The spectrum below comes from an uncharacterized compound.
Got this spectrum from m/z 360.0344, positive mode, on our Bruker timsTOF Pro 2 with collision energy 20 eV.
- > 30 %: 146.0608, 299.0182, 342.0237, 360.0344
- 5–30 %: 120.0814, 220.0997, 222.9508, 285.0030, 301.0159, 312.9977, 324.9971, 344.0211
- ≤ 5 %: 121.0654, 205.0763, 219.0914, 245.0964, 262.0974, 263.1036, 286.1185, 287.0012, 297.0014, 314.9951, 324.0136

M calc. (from [M+H]+): 360.0344 - 1.0073 = 359.0271 Da
Allowing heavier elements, C16H14BrN3O2 fits at +0.5 ppm (RDBE 11).
Annotated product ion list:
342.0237 C16H13BrN3O+, loss of water (H2O)
312.9977 C15H10BrN2O+, loss of CH5NO
222.9508 C8H4BrN2O+, loss of C8H11NO
146.0608 C9H8NO+, loss of C7H7BrN2O
120.0814 C8H10N+, loss of C8H5BrN2O2
Explained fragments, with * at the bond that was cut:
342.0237 *Cc1cccc(CNC(=O)c2c[nH]c3ncc(Br)cc23)c1
222.9508 *C(=O)c1c[nH]c2ncc(Br)cc12
146.0608 *Cc1cccc(CNC(*)=O)c1
120.0814 *Cc1cccc(CN*)c1
This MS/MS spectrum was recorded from O=C(NCc1cccc(CO)c1)c1c[nH]c2ncc(Br)cc12, which has the formula C16H14BrN3O2.
